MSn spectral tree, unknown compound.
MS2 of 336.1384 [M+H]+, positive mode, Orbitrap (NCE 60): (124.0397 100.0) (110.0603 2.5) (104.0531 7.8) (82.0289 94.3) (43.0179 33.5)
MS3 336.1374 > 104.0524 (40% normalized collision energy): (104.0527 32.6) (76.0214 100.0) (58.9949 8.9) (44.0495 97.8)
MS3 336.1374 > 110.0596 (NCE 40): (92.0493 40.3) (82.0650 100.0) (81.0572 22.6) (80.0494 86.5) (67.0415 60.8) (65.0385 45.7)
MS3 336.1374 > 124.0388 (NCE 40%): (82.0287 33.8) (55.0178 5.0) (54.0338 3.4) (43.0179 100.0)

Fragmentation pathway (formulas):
C16H22N3O3S+ -(C12H12N2O3)-> C4H10NS+
C16H22N3O3S+ -(C10H14N2O2S)-> C6H8NO+
C16H22N3O3S+ -(C10H16N2OS)-> C6H6NO2+
{"formula": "C16H21N3O3S", "smiles": "Cc1noc(C)c1C(=O)NCC(c1ccoc1)N1CCSCC1"}
